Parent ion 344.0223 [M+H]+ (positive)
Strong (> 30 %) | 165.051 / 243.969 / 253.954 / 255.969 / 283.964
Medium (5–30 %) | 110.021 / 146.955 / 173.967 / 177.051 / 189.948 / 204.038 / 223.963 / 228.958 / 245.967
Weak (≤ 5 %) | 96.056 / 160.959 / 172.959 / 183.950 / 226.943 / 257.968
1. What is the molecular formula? C10H13BrF3N3O2
2. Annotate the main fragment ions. 283.964 C7H6BrF3N3O+; 255.969 C6H6BrF3N3+; 253.954 C6H4BrF3N3+; 243.969 C5H6BrF3N3+; 228.958 C5H5BrF3N2+; 204.038 C7H5F3N3O+; 173.967 C4H5BrN3+; 146.955 C3H4BrN2+
3. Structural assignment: c1(NC(=O)COC(C)C)nn(CC(F)(F)F)cc1Br
4. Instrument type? Bruker timsTOF Pro 2
5. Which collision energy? 40 eV
6. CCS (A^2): 234.0
